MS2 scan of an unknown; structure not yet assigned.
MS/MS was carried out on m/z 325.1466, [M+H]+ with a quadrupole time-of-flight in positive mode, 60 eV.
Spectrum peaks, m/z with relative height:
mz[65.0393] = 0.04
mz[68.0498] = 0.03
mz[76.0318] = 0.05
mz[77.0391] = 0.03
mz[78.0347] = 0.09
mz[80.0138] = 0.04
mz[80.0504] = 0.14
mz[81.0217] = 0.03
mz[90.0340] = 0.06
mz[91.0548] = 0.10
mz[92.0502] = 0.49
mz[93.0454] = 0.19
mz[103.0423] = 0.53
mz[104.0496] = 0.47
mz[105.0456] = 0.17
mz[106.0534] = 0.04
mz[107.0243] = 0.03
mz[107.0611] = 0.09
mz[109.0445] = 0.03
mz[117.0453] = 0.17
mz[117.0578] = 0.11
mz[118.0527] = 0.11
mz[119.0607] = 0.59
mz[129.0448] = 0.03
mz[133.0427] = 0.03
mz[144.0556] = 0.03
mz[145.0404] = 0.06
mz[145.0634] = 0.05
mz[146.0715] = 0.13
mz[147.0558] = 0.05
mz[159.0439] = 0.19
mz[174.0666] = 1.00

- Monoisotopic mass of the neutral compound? 324.1386
- formula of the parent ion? C18H18FN4O+
- Major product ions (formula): 174.0666 C9H8N3O+, 159.0439 C8H5N3O+, 146.0715 C8H8N3+, 117.0453 C7H5N2+, 91.0548 C7H7+
- Product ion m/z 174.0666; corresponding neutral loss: C9H10FN
- Provide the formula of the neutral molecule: C18H17FN4O
- Which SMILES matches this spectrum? c1cccn1-c1c(C(=O)N2CC(c3ccccc3F)C2)cnn1C
